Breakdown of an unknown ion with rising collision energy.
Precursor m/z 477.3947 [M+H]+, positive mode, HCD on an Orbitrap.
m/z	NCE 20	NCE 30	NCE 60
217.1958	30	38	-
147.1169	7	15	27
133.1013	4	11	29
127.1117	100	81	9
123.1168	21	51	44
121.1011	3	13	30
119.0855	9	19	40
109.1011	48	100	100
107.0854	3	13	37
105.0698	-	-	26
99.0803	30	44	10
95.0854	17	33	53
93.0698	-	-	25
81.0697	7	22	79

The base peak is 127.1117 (C8H15O+) when the collision energy is low and 109.1011 (C8H13+) when it is high.
Q: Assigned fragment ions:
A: 217.1958 C16H25+; 147.1169 C11H15+; 133.1013 C10H13+; 127.1117 C8H15O+; 123.1168 C9H15+; 121.1011 C9H13+; 119.0855 C9H11+; 109.1011 C8H13+
Q: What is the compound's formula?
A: C30H52O4
Q: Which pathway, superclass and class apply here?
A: Terpenoids / Triterpenoids
Q: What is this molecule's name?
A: Panaxatriol
Q: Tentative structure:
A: OC1CCC2(C)C(C(O)CC3(C)C2CC(O)C2C(C4(C)CCCC(C)(C)O4)CCC23C)C1(C)C
Q: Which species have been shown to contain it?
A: Panax ginseng
